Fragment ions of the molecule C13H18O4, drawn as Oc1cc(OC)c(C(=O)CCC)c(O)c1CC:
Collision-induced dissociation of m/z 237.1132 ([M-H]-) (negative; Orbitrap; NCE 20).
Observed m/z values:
167.0711:25 207.0656:80 222.0889:98 237.1122:999
